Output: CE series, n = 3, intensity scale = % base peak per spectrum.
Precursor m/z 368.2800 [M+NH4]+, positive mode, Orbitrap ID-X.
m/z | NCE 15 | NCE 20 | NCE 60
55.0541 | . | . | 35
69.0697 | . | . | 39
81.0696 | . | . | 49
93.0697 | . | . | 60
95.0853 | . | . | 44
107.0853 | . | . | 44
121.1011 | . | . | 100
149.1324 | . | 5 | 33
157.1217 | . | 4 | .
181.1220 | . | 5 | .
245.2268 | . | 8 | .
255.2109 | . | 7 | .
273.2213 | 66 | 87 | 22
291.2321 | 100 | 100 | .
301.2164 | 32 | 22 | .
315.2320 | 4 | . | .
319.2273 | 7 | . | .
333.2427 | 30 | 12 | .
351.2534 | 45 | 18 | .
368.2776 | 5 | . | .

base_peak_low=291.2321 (C19H31O2+); base_peak_high=121.1011 (C9H13+)
FORMULA: C21H34O4
SMILES: C=C1CCC2C(C)(C(=O)OC)CCCC2(C)C1CCC(C)CC(=O)O
NAME: 1-Naphthalenepentanoic acid, decahydro-5-(methoxycarbonyl)-beta,5,8a-trimethyl-2-methylene-
